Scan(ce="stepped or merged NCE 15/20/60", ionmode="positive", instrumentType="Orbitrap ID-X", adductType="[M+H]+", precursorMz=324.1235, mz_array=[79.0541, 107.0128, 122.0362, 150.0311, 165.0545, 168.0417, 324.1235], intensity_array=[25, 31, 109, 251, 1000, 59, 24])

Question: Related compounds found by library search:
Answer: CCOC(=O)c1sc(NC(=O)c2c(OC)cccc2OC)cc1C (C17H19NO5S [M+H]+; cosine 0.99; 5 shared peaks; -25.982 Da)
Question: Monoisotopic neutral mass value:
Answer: 323.1158
Question: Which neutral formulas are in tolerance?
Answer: C11H19ClFN5O3 (+0.6 ppm), C14H20F3NO2S (-1.4 ppm), C19H17NO4 (+1.4 ppm), C11H21F4NO3S (-5.0 ppm); 23 CHNOPSFCl formulas within 5 ppm
Question: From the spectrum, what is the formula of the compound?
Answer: C19H17NO4
Question: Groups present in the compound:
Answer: ester; methoxy; benzene ring; pyridine
Question: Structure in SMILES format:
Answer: c1ccc(OC)c(C(=O)Oc2cccc3ccc(C)nc23)c1OC
Question: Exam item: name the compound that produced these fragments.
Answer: GNF-Pf-1456
